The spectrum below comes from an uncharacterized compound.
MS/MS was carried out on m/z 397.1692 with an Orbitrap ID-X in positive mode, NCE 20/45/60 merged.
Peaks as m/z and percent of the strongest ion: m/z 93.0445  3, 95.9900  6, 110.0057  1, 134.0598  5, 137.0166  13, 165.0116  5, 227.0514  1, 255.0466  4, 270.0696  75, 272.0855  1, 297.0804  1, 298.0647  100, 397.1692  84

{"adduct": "[M+H]+", "formula": "C21H24N4O2S", "smiles": "COc1ccc(-c2nc(C)c3c(N)c(C(=O)NC4CCCCC4)sc3n2)cc1", "name": "5-amino-N-cyclohexyl-2-(4-methoxyphenyl)-4-methylthieno[2,3-d]pyrimidine-6-carboxamide"}
